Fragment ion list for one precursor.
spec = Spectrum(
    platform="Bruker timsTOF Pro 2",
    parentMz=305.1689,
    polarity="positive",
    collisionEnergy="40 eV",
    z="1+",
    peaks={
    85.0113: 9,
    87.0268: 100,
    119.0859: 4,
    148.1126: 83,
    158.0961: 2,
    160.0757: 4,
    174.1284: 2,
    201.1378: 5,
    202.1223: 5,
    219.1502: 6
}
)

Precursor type [M+H]+; M(neutral) = 305.1689 - 1.0073 = 304.1616 Da.
Mass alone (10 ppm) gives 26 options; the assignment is C17H24N2OS, error +2.3 ppm, RDBE 7.
Diagnostic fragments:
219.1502 C13H19N2O+, loss of C4H6S
202.1223 C13H16NO+, loss of C4H9NS
201.1378 C13H17N2+, loss of C4H8OS
160.0757 C10H10NO+, loss of C7H15NS
148.1126 C10H14N+, loss of C7H11NOS
119.0859 C9H11+, loss of C8H14N2OS
87.0268 C4H7S+, loss of C13H18N2O
85.0113 C4H5S+, loss of C13H20N2O
Solution: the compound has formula C17H24N2OS and SMILES Cc1cc(C)c(N2CCC(NC3CCSC3)C2=O)c(C)c1.
